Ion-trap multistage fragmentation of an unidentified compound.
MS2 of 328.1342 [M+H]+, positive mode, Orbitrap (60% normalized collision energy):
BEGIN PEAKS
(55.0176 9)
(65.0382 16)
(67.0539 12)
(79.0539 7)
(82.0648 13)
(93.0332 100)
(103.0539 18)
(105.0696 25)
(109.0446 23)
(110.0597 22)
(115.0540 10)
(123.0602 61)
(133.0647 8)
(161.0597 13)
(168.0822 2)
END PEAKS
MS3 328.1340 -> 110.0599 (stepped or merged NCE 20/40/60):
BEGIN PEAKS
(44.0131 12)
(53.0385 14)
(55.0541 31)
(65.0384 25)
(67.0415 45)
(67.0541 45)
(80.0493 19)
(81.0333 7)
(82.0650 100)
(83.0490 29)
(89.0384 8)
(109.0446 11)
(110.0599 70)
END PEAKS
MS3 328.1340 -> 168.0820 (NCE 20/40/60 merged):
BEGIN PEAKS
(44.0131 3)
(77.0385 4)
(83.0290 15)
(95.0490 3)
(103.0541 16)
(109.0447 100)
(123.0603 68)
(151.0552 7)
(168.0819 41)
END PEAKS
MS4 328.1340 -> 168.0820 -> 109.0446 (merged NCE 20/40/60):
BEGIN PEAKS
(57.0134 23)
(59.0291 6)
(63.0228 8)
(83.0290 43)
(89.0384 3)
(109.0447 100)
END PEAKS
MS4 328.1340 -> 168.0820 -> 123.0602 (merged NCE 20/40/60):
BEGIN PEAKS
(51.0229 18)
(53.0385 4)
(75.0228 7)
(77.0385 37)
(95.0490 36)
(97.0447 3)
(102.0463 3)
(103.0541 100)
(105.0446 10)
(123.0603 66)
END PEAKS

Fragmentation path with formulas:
C19H19FNO3+ -(C13H11FO2)-> C6H8NO+
C19H19FNO3+ -(C10H8O2)-> C9H11FNO+ -(C2H5NO)-> C7H6F+
C19H19FNO3+ -(C10H8O2)-> C9H11FNO+ -(CH3NO)-> C8H8F+
Formula	C19H18FNO3
Smiles	O=C(CCc1ccccc1F)NCC(c1ccco1)c1ccco1
